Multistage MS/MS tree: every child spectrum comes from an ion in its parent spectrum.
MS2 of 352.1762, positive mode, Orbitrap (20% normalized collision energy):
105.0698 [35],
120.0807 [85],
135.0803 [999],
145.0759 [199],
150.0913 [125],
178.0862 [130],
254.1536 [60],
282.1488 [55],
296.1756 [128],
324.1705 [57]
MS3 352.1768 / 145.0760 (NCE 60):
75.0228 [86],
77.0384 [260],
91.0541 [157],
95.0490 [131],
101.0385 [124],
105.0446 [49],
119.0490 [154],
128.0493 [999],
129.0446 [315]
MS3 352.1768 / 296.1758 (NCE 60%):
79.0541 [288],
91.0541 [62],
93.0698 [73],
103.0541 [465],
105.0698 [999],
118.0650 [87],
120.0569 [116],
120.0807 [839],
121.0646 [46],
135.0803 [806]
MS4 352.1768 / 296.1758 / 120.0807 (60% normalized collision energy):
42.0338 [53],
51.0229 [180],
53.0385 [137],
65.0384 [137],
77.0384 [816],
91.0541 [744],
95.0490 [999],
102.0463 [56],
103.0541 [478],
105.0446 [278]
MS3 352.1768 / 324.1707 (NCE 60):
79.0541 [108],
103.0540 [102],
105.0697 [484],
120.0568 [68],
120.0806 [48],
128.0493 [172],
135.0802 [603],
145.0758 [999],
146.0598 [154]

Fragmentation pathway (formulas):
C19H22N5O2+, minus CN2O gives C18H22N3O+, minus C10H12N2O gives C8H10N+
C19H22N5O2+, minus N2 gives C19H22N3O2+
What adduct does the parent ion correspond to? [M+H]+
MolecularFormula: C19H21N5O2
Structure, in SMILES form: COc1ccc(CCNC(=O)C(Cc2ccccc2)n2cnnn2)cc1
